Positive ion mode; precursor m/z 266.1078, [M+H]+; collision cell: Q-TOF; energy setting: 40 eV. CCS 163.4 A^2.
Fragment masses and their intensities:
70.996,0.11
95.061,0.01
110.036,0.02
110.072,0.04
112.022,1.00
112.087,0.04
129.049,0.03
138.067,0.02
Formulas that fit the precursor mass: C12H21Cl2NO (+1.9 ppm), C11H15N5OS (+3.0 ppm), C8H19N5OS2 (-9.7 ppm); 18 CHNOPSFCl formulas within 10 ppm. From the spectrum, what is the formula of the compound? C11H15N5OS. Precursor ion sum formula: C11H16N5OS+. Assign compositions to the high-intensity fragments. 112.087 C5H10N3+; 112.022 C5H6NS+; 110.072 C5H8N3+. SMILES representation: CCn1cc(NC(=O)NCc2csc(C)n2)cn1.
